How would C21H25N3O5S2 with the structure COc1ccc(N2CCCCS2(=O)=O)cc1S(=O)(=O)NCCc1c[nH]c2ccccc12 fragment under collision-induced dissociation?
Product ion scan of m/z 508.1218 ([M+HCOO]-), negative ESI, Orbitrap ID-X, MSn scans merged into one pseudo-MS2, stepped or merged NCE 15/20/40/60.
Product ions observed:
m/z	intensité	attribution
44.9977	3
63.9619	100	O2S-
64.9698	11	HO2S-
77.9651	4	NO2S-
79.9807	13	H2NO2S-
159.0919	3
176.0945	34
212.0249	5
240.0561	4
255.0794	40
319.0411	76
462.1147	58	C21H24N3O5S2-
